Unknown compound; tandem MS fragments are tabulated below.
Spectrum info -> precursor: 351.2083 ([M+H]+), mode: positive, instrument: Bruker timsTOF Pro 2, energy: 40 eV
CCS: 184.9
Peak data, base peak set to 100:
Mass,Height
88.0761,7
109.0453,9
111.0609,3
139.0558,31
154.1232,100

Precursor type [M+H]+; M(neutral) = 351.2083 - 1.0073 = 350.2010 Da.
Mass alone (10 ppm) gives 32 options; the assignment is C19H27FN2O3, error +1.3 ppm, RDBE 7.
Product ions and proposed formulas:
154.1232 C9H16NO+, loss of C10H12FNO2
139.0558 C8H8FO+, loss of C11H20N2O2
109.0453 C7H6F+, loss of C12H22N2O3; fluorobenzyl
88.0761 C4H10NO+, loss of C15H18FNO2
For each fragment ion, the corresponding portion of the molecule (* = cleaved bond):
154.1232 *C1(N2CCOCC2)CCCC1
139.0558 *Cc1cc(F)ccc1OC
109.0453 *Cc1cc(F)ccc1*
88.0761 *N1CCOCC1
On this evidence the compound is N-[(5-fluoro-2-methoxyphenyl)methyl]-2-[1-(morpholin-4-yl)cyclopentyl]acetamide (C19H27FN2O3), SMILES COc1ccc(F)cc1CNC(=O)CC1(N2CCOCC2)CCCC1.
